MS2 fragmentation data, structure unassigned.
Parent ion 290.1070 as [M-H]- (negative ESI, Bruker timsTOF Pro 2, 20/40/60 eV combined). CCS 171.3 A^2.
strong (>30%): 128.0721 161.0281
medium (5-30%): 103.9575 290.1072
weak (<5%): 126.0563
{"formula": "C12H21NO5S", "smiles": "CC(C)(C)S(=O)(=O)CC(=O)N1CCC(C(=O)O)CC1"}
